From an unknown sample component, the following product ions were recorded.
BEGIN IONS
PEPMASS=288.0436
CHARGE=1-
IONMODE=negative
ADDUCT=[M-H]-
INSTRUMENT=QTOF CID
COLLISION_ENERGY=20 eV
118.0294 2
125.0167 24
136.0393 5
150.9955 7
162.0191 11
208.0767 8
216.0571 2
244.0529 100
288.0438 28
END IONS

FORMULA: C15H12ClNO3
SMILES: O=C(Cc1ccccc1Cl)Nc1cccc(C(=O)O)c1
